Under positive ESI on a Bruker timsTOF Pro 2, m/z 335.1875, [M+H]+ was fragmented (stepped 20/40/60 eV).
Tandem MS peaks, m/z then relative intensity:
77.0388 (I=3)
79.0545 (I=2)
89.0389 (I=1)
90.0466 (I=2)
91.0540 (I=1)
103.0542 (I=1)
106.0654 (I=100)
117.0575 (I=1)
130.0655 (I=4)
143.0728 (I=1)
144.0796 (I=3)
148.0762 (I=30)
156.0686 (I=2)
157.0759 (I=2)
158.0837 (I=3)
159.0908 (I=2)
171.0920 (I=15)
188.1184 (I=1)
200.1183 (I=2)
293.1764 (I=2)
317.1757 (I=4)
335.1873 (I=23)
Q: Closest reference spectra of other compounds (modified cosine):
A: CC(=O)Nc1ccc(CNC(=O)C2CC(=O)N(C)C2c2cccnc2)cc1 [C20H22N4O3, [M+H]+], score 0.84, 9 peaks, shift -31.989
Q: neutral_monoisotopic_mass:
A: 334.1794
Q: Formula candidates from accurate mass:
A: C8H25F2N8O2P (-1.2 ppm), C9H25ClF2N8O (-1.7 ppm), C20H22N4O (+2.6 ppm), C19H26O5 (+6.6 ppm), C9H24F2N6O5 (+7.8 ppm); 31 CHNOPSFCl formulas within 10 ppm
Q: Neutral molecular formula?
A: C20H22N4O
Q: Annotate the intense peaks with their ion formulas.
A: 171.0920 C11H11N2+; 148.0762 C9H10NO+; 106.0654 C7H8N+
Q: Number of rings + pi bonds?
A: 12
Q: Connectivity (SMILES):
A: CC(=O)Nc1ccc(CNCCc2ccc(-n3cccn3)cc2)cc1
Q: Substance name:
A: N-{4-[({2-[4-(1H-pyrazol-1-yl)phenyl]ethyl}amino)methyl]phenyl}acetamide
